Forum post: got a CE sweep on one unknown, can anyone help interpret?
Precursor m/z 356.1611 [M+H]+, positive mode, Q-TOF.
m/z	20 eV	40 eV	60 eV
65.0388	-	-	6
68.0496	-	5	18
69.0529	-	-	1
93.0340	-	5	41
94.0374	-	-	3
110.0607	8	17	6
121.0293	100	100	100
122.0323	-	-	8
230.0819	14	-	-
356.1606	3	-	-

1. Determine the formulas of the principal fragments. 230.0819 C13H12NO3+; 121.0293 C7H5O2+; 110.0607 C6H8NO+; 93.0340 C6H5O+; 68.0496 C4H6N+
2. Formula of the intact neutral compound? C19H21N3O4
3. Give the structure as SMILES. n1oc(C)c(COc2ccc(C(=O)N(C)Cc3cc(C)on3)cc2)c1C
